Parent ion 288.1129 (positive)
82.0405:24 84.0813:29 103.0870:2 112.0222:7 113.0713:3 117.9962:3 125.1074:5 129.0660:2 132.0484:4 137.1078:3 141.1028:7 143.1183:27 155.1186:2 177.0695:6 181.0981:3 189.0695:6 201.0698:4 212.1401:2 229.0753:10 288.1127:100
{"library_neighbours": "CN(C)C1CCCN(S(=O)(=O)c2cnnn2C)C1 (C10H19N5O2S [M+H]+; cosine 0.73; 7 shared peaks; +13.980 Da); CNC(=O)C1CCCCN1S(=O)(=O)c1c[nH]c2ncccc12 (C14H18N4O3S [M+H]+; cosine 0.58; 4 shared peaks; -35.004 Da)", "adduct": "[M+H]+", "formula": "C10H17N5O3S", "diagnostic_ions": "84.0813 = tetrahydropyridinium (piperidine type)", "name": "N-methyl-1-[(1-methyl-1H-1,2,3-triazol-5-yl)sulfonyl]piperidine-2-carboxamide", "smiles": "CNC(=O)C1CCCCN1S(=O)(=O)c1cnnn1C", "instrument": "Bruker timsTOF Pro 2", "collision_energy": "20 eV", "ccs": "160.7"}
